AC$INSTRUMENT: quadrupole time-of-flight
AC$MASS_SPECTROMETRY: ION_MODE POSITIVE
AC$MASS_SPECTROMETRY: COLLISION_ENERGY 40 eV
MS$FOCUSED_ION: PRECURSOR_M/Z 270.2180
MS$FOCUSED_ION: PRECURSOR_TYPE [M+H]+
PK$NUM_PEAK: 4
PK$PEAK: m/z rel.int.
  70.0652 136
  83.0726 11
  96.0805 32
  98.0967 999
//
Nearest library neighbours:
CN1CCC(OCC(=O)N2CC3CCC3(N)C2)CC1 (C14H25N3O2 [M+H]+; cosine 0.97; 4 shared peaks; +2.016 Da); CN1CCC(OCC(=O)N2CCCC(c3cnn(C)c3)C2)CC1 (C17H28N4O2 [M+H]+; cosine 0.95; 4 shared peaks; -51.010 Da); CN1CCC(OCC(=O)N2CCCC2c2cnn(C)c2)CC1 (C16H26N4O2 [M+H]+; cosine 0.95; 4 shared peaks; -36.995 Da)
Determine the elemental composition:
C14H27N3O2
Best-matching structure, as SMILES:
CN1CCCC(N2CCN(C(=O)C(C)(C)O)CC2)C1
